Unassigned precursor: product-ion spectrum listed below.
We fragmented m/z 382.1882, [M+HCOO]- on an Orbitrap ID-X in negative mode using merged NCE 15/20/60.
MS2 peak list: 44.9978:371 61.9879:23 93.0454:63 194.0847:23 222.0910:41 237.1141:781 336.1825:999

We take [M+HCOO]-, so the intact neutral weighs 382.1882 - 44.9982 = 337.1900 Da.
Accurate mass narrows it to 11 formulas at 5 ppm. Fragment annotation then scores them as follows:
C15H28FNO6 -0.2 ppm, 96%
C19H23N5O -0.8 ppm, 100%
C11H27N7O3S +1.2 ppm, 100%
C16H32FNOS2 -2.8 ppm, 97%
Equal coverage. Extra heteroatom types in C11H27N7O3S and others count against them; C19H23N5O stands (-0.8 ppm, RDBE 11).
Here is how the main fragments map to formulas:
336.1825 C19H22N5O-, loss of formic acid from the adduct (CH2O2)
237.1141 C14H13N4-, loss of C6H11NO3
222.0910 C13H10N4-, loss of C7H14NO3
On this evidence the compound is N-BUTYL-2-{5,7-DIMETHYL-2-PHENYL-[1,2,4]TRIAZOLO[1,5-A]PYRIMIDIN-6-YL}ACETAMIDE (C19H23N5O), SMILES CCCCNC(=O)Cc1c(C)nc2nc(-c3ccccc3)nn2c1C.
